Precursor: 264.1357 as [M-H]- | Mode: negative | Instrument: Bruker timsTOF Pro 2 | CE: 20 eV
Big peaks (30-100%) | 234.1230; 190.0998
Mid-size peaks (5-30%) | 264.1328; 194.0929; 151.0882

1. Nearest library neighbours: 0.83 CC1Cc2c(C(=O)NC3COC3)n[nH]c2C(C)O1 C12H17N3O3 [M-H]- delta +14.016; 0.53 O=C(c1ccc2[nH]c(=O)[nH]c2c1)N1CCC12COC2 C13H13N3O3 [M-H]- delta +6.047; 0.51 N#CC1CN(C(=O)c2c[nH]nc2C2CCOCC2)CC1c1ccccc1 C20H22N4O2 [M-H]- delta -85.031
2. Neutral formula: C13H19N3O3
3. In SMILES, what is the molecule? CC1Cc2c(C(=O)NC3(C)COC3)n[nH]c2C(C)O1
